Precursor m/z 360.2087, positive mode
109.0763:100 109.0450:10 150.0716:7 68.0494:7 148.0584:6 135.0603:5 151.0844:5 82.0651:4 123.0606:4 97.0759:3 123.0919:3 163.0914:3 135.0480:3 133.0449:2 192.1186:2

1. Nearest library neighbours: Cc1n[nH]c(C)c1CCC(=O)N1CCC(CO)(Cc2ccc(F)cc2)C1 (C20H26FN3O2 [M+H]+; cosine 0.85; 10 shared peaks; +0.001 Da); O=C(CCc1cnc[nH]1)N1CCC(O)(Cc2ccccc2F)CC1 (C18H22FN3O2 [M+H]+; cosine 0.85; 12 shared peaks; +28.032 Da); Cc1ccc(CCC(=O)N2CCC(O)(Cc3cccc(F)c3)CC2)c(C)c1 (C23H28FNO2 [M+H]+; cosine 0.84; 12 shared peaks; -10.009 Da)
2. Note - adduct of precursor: [M+H]+
3. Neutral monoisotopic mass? 359.2009
4. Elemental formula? C20H26FN3O2
5. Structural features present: amide, alcohol, benzene ring, piperidine, pyrazole, aryl fluoride
6. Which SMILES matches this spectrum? Cc1nn(C)cc1CCC(=O)N1CCC(O)(Cc2ccccc2F)CC1
7. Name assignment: 3-(1,3-dimethyl-1H-pyrazol-4-yl)-1-{4-[(2-fluorophenyl)methyl]-4-hydroxypiperidin-1-yl}propan-1-one
8. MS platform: Bruker timsTOF Pro 2
9. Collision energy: 60 eV
10. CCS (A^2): 191.3
